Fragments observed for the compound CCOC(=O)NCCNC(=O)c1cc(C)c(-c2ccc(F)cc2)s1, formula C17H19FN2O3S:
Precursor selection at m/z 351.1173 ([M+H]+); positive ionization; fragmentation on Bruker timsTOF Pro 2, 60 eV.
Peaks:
m_z:147.0609 rel:100, m_z:219.0280 rel:25, m_z:146.0530 rel:15, m_z:127.0550 rel:8, m_z:191.0333 rel:4, m_z:171.0268 rel:2
CCS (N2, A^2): 267.4
